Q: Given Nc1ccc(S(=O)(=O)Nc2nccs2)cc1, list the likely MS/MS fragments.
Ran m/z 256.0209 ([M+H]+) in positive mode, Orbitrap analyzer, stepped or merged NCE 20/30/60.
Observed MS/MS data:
less abundant (5-30%)	256.020 110.060 101.017 80.049
abundant (>30%)	156.011 108.044 92.049 65.038
